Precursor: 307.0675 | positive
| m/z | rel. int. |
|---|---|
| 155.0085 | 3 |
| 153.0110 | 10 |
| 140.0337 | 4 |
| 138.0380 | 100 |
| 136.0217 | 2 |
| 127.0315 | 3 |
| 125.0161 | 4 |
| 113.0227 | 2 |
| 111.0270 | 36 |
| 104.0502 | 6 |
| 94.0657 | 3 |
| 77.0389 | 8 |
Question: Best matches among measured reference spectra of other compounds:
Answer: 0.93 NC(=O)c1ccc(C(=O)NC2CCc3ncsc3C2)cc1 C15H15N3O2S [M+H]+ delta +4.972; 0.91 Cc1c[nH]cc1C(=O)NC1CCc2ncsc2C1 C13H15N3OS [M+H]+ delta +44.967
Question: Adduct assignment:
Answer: [M+H]+
Question: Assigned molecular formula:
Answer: C15H15ClN2OS
Question: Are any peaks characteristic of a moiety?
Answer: 77.0389 = phenyl
Question: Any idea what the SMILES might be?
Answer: Cc1cc(Cl)cc(C(=O)NC2CCc3ncsc3C2)c1
Question: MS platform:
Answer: Bruker timsTOF Pro 2
Question: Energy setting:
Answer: 40 eV
Question: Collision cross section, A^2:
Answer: 177.6
